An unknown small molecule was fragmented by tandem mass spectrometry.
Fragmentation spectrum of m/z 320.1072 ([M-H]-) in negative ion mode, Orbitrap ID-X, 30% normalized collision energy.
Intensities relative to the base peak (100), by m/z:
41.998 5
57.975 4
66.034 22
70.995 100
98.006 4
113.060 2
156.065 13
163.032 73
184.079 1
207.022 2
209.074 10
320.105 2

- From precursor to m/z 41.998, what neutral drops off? C14H18N2O2S
- Determine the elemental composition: C15H19N3O3S
- DBE: 8
- Suggested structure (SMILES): CCC(C)C(NC(=O)c1sc(-n2cccc2)nc1C)C(=O)O
- Which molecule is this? EiM08-09946
